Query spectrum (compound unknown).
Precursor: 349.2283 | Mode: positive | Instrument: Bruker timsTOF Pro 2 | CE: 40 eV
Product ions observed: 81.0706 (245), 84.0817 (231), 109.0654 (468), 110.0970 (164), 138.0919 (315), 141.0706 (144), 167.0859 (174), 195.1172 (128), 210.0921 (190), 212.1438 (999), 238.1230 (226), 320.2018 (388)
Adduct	[M+H]+
Neutral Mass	348.2202
Precursor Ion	C23H29N2O+
Fragments	320.2018 C22H26NO+; 212.1438 C15H18N+; 138.0919 C8H12NO+; 109.0654 C7H9O+; 81.0706 C6H9+
Diagnostic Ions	84.0817 = tetrahydropyridinium (piperidine type)
Formula	C23H28N2O
Rdbe	11
Groups	amide; secondary amine; benzene ring; piperidine
Smiles	O=C(C1CC12CCNCC2)N1CCC(c2cccc3ccccc23)CC1
